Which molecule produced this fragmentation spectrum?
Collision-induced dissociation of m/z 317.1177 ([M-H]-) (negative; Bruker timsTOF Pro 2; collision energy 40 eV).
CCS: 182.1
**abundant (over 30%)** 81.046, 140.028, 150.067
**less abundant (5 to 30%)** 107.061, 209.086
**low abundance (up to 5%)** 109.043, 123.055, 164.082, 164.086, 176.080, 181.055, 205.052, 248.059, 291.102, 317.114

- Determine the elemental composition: C16H19ClN4O
- Structure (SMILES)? Cc1[nH]cnc1C(=O)N1CCN(c2cccc(Cl)c2C)CC1
- Give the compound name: 1-(3-chloro-2-methylphenyl)-4-(5-methyl-1H-imidazole-4-carbonyl)piperazine
